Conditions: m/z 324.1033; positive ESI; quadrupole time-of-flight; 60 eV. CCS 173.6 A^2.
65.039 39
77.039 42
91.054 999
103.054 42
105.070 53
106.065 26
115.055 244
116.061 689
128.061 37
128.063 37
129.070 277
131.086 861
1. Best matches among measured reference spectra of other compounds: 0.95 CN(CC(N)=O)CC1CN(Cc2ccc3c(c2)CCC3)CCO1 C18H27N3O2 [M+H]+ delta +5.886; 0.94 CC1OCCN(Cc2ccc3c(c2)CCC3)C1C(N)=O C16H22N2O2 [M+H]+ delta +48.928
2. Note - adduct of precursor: [M+Na]+
3. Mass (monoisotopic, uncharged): 301.1136
4. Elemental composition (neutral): C17H19NO2S
5. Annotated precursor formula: C17H19NNaO2S+
6. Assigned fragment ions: 131.086 C10H11+; 116.061 C9H8+; 91.054 C7H7+
7. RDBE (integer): 9
8. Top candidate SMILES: c1(S(=O)(=O)NC2CCc3cc(C)ccc32)ccc(C)cc1
